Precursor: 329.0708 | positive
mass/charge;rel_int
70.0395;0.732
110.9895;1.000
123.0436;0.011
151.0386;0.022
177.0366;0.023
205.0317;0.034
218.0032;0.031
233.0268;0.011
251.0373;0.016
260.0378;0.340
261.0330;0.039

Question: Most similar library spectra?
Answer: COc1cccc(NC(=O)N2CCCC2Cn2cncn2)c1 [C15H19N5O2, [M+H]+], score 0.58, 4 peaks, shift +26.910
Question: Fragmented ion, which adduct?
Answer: [M+H]+
Question: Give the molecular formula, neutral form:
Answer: C15H12N4O3S
Question: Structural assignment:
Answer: COc1cc(C=Nn2cnnc2)ccc1OC(=O)c1cccs1
Question: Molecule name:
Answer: 2-methoxy-4-[(4H-1,2,4-triazol-4-ylimino)methyl]phenyl 2-thiophenecarboxylate
Question: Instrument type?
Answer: Orbitrap ID-X
Question: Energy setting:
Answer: NCE 30
